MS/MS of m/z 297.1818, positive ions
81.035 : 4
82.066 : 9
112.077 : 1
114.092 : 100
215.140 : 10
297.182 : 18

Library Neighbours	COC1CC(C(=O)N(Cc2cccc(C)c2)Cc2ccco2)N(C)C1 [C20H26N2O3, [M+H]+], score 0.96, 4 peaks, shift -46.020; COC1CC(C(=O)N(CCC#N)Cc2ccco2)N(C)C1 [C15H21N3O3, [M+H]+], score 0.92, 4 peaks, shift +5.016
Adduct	[M+H]+
Candidate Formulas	C12H25FN2O5 (-0.8 ppm), C15H24N2O4 (+3.1 ppm), C13H29FN2S2 (-3.7 ppm), C10H25ClN6O2 (+6.0 ppm), C12H28N2O4S (-8.3 ppm); 21 CHNOPSFCl formulas within 10 ppm
Formula	C15H24N2O4
Smiles	COCCN(Cc1ccco1)C(=O)C1CC(OC)CN1C
Instrument	Bruker timsTOF Pro 2
Collision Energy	20 eV
Ccs	165.8
